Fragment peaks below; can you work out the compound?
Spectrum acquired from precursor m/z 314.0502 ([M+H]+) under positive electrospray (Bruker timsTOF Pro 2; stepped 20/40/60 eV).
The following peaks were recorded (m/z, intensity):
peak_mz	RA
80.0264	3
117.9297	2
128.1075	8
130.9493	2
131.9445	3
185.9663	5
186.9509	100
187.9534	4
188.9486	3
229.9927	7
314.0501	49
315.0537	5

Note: [M+H]+ assumed; M = 314.0502 - 1.0073 = 313.0429 Da.
The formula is C12H16BrN3O2 (+1.1 ppm, RDBE 6).
Breaking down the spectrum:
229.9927 C7H9BrN3O+, loss of C5H8O
186.9509 C5H4BrN2O+, loss of C7H13NO
185.9663 C5H5BrN3+, loss of C7H12O2
128.1075 C7H14NO+, loss of C5H3BrN2O
Spectrum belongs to 4-bromo-3-methyl-5-{octahydrocyclopenta[b][1,4]oxazine-4-carbonyl}-1H-pyrazole (C12H16BrN3O2); structure given as Cc1n[nH]c(C(=O)N2CCOC3CCCC32)c1Br.
